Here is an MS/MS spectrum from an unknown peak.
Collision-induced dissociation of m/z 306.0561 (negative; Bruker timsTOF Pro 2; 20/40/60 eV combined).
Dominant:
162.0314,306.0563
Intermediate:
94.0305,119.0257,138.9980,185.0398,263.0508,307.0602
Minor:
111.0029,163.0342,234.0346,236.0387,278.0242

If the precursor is [M-H]-, then M = 306.0561 + 1.0073 = 307.0634 Da.
We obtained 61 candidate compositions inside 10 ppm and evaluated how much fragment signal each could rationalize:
C12H11FN5O2P -0.2 ppm, 83%
C13H13N3O4S +2.3 ppm, 89%
C9H17F3NO3PS +4.9 ppm, 85%
C8H14ClN7O2S +5.1 ppm, 89%
Rather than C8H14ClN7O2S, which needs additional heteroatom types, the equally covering C13H13N3O4S is selected (+2.3 ppm, RDBE 9).
Main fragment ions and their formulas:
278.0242 C11H8N3O4S-, loss of ethylene (C2H4)
185.0398 C7H9N2O2S-, loss of C6H3NO2
138.9980 C5H3N2OS-, loss of C8H9NO3
119.0257 C6H3N2O-, loss of C7H9NO3S
94.0305 C5H4NO-, loss of C8H8N2O3S
Fragment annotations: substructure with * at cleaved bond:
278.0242 *OC(=O)c1sc(NC(=O)c2ccc(=O)[nH]c2)nc1C
185.0398 *Nc1nc(C)c(C(=O)OCC)s1
94.0305 *c1ccc(=O)[nH]c1
Our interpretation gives ethyl 4-methyl-2-(6-oxo-1,6-dihydropyridine-3-amido)-1,3-thiazole-5-carboxylate (C13H13N3O4S): CCOC(=O)c1sc(NC(=O)c2ccc(=O)[nH]c2)nc1C
